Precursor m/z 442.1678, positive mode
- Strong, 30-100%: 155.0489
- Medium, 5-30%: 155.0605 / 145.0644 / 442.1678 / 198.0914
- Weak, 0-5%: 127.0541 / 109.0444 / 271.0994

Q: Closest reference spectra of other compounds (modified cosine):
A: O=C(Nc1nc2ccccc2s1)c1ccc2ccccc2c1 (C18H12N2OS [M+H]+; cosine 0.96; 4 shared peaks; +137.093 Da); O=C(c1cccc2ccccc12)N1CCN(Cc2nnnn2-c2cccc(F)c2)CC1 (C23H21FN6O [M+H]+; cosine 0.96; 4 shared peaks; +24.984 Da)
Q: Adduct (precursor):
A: [M+H]+
Q: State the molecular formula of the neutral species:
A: C25H20FN5O2
Q: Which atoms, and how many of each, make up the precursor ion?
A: C25H21FN5O2+
Q: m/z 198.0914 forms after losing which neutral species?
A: C12H9FN4O
Q: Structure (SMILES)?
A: O=C(NCCn1ncc2c(=O)n(Cc3ccc(F)cc3)cnc21)c1cccc2ccccc12
Q: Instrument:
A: Orbitrap ID-X
Q: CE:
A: merged NCE 20/30/60
